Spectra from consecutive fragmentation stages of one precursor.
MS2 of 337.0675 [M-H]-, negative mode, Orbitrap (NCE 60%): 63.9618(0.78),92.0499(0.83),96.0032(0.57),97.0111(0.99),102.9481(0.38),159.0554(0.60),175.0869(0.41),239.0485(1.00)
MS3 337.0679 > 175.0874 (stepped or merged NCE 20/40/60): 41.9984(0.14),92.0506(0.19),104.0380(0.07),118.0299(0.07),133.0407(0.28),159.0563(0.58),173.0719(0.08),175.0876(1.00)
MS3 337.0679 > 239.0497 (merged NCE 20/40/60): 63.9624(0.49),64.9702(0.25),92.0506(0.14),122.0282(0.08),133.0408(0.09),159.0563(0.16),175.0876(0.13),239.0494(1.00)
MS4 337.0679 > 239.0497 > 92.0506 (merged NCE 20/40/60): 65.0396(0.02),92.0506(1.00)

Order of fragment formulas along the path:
C15H17N2O3S2- -(C5H6S)-> C10H11N2O3S- -(C4H5NO3S)-> C6H6N-
Question: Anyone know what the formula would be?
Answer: C15H18N2O3S2
Question: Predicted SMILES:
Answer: s1cccc1CC(=O)Nc1ccc(S(=O)(=O)NC(C)C)cc1
